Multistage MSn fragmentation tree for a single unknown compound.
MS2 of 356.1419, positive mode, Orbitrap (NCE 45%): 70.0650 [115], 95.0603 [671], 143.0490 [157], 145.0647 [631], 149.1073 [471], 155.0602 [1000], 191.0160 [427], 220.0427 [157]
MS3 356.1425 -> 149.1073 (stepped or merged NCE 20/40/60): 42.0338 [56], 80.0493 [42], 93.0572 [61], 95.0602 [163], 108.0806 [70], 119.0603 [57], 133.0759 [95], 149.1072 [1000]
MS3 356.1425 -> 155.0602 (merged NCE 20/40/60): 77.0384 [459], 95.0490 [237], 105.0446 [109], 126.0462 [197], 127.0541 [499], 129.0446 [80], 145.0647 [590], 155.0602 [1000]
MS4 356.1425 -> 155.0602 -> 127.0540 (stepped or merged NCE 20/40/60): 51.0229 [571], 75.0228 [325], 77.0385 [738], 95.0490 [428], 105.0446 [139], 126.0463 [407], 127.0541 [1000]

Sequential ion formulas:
C19H22N3O2S+ -(C10H9NO2S)-> C9H13N2+
- By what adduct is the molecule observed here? [M+H]+
- Deduce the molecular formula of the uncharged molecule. C19H21N3O2S
- Propose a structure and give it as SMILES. Cn1cc(C2CCCN(S(=O)(=O)c3cccc4ccccc34)C2)cn1
